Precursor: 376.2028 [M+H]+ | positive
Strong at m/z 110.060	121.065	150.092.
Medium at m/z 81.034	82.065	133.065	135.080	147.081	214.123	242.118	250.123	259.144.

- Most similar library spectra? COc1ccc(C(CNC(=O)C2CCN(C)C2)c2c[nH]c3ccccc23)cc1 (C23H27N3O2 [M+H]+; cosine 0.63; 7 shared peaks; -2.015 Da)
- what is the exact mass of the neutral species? 375.1947
- Possible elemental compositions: C20H26FN3O3 (-0.8 ppm), C23H25N3O2 (+2.3 ppm), C17H33ClF3NS (-5.1 ppm), C16H30FN5S2 (+7.6 ppm); 60 CHNOPSFCl formulas within 10 ppm
- From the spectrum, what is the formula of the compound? C23H25N3O2
- What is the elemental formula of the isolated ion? C23H26N3O2+
- Structure, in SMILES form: COc1ccc(C(CNC(=O)C23CC(CN2)C3)c2c[nH]c3ccccc23)cc1
- Name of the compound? N-[2-(1H-indol-3-yl)-2-(4-methoxyphenyl)ethyl]-2-azabicyclo[2.1.1]hexane-1-carboxamide
- MS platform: Bruker timsTOF Pro 2
- CE: 40 eV
- Collision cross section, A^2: 190.3
